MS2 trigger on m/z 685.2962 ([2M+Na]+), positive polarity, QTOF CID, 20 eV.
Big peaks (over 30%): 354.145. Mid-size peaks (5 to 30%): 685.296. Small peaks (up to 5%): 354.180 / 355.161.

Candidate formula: C17H21N3O4.
